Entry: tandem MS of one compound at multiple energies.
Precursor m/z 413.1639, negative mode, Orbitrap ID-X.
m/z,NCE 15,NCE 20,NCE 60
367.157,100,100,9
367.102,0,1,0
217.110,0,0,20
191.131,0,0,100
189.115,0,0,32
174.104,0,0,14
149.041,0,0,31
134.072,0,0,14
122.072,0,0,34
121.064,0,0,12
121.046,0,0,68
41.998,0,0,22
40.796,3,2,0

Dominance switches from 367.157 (C20H20FN4O2-) to 191.131 (C10H15N4-) across the collision energy range.
adduct: [M+HCOO]-
formula: C20H21FN4O2
smiles: Cc1c(C(=O)N2CCCC(c3n[nH]c(C4CC4)n3)C2)oc2ccc(F)cc12
